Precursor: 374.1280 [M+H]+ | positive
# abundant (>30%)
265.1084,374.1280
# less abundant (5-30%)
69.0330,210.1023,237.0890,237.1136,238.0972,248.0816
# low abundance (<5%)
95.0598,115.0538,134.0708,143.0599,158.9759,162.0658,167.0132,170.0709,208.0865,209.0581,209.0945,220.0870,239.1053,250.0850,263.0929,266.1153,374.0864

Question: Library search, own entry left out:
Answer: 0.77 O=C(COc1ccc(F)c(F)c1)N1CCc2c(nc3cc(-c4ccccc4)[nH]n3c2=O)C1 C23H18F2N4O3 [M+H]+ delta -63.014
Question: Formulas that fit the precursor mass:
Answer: C17H19N5O3S (-0.4 ppm), C11H18F3N5O6 (-0.5 ppm), C18H25Cl2NO3 (-1.1 ppm), C15H26Cl2FNO4 (-4.2 ppm), C14H26ClF2N3S2 (-4.7 ppm); 49 CHNOPSFCl formulas within 5 ppm
Question: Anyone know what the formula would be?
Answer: C17H19N5O3S
Question: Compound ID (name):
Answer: N~6~,N~6~-DIMETHYL-9-OXO-2-PHENYL-5,7,8,9-TETRAHYDROPYRAZOLO[1,5-A]PYRIDO[3,4-D]PYRIMIDINE-6(1H)-SULFONAMIDE
Question: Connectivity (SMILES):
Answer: CN(C)S(=O)(=O)N1CCc2c(nc3cc(-c4ccccc4)[nH]n3c2=O)C1
Question: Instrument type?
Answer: Orbitrap ID-X
Question: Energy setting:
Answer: merged NCE 20/45/60
